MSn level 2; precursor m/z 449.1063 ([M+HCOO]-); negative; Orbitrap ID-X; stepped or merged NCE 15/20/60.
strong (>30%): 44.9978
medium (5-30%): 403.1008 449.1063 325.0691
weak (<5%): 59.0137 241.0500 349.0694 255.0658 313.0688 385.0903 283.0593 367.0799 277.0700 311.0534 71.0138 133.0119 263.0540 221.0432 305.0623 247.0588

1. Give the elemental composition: C21H21FO5S
2. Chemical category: Carbohydrates and carbohydrate conjugates
3. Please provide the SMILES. OCC1OC(c2ccc(F)c(Cc3cc4ccccc4s3)c2)C(O)C(O)C1O
4. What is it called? Ipragliflozin
